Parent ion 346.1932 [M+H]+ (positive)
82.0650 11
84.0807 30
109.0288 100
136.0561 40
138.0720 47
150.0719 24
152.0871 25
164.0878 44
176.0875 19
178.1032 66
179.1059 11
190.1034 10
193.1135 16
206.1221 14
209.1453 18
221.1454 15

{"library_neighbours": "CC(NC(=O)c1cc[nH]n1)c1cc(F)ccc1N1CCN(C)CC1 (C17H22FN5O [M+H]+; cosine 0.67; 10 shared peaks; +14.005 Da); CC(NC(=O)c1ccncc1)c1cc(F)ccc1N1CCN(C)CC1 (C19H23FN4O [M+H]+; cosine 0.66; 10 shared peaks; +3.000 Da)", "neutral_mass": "345.1853", "formula": "C19H24FN3O2", "groups": "amide; tertiary amine; aniline nitrogen; benzene ring; furan; aryl fluoride", "smiles": "Cc1ccc(C(=O)NCc2cc(F)ccc2N2CCCN(C)CC2)o1", "instrument": "Bruker timsTOF Pro 2", "collision_energy": "40 eV", "ccs": "178.7"}
